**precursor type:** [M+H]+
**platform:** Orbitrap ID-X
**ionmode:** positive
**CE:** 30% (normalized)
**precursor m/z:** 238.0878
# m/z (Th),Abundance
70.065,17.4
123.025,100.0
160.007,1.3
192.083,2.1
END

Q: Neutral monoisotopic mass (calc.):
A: 237.0801
Q: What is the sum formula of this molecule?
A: C12H12FNO3
Q: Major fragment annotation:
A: 123.025 C7H4FO+, 70.065 C4H8N+
Q: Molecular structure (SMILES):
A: O=C(O)C1CCCN1C(=O)c1ccc(F)cc1
